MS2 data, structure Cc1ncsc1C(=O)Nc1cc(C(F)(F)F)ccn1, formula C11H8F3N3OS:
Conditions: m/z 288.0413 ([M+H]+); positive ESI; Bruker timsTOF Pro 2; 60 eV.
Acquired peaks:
[
(70.995, 91),
(73.011, 20),
(98.007, 89),
(100.022, 47),
(126.002, 84),
(126.016, 43),
(146.022, 100),
(189.027, 12)
]
